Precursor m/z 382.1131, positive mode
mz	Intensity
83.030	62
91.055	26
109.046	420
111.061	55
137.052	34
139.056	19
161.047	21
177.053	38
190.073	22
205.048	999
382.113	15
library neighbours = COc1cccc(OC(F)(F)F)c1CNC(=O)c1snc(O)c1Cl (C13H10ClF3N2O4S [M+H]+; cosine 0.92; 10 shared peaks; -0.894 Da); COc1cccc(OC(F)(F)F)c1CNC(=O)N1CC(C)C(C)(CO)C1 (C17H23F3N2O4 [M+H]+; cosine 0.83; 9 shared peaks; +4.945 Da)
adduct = [M+H]+
neutral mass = 381.1049
formula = C16H14F3N5O3
fragments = 205.048 C9H8F3O2+, 177.053 C8H8F3O+
rdbe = 11
smiles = COc1cccc(OC(F)(F)F)c1CNC(=O)c1ccnc2c1nnn2C
name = N-{[2-methoxy-6-(trifluoromethoxy)phenyl]methyl}-3-methyl-3H-[1,2,3]triazolo[4,5-b]pyridine-7-carboxamide
instrument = Bruker timsTOF Pro 2
collision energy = 20/40/60 eV combined
ccs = 180.8
